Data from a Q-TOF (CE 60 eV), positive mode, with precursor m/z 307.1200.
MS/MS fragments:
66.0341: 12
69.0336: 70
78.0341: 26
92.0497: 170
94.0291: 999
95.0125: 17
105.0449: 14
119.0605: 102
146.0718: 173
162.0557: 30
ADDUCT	[M+H]+
FORMULA	C17H14N4O2
NAME	2-(1-{[2-(furan-2-yl)-5-methyl-1,3-oxazol-4-yl]methyl}-1H-imidazol-2-yl)pyridine
SMILES	Cc1oc(-c2ccco2)nc1Cn1ccnc1-c1ccccn1
